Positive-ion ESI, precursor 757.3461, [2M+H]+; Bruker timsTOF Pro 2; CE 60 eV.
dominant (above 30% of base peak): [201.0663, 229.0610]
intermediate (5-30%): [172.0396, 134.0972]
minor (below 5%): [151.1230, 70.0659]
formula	C21H22N4O3
name	4-hydroxy-N-{2-[2-(1-methyl-1H-pyrrol-2-yl)pyrrolidin-1-yl]-2-oxoethyl}quinoline-3-carboxamide
smiles	O=C(CNC(=O)c1cnc2ccccc2c1O)N1CCCC1c1cccn1C
